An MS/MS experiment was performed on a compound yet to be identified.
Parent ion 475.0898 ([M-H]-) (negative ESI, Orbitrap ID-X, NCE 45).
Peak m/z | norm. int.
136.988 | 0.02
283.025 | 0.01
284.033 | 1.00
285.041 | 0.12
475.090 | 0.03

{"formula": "C22H20O12", "class": "Phenylpropanoids and polyketides > Flavonoids", "np_class": "Shikimates and Phenylpropanoids; Flavonoids", "smiles": "COC(=O)C1OC(Oc2cc3oc(-c4ccc(O)cc4)cc(=O)c3c(O)c2O)C(O)C(O)C1O", "name": "Scutellarin methylester"}
